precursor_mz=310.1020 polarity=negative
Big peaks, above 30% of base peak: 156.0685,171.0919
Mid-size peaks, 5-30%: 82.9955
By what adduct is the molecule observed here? [M-H]-
Formula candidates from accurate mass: C17H17N3OS (+0.1 ppm), C16H19ClFNO2 (+1.4 ppm), C12H20F2NO4P (-1.7 ppm); 16 CHNOPSFCl formulas within 5 ppm
State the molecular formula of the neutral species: C17H17N3OS
Assigned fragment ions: 82.9955 C4H3S-
Output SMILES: c1cc(CCNC(=O)c2ccsc2)ccc1-c1ccnn1C
Which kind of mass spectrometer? Orbitrap ID-X
Collision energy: NCE 60
